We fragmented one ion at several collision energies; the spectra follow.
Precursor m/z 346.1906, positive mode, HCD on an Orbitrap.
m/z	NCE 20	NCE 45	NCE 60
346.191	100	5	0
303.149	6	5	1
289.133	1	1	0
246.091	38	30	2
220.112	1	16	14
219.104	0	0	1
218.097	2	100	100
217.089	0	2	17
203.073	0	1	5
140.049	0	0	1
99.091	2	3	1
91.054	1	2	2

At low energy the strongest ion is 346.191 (C22H24N3O+), but at high energy 218.097 (C16H12N+) outgrows it.
ADDUCT	[M+H]+
FRAGMENTS	246.091 C17H12NO+; 220.112 C16H14N+; 218.097 C16H12N+; 217.089 C16H11N+
FORMULA	C22H23N3O
NAME	2-(3-methylphenyl)-4-[(4-methyl-1-piperazinyl)carbonyl]quinoline
SMILES	Cc1cccc(-c2cc(C(=O)N3CCN(C)CC3)c3ccccc3n2)c1
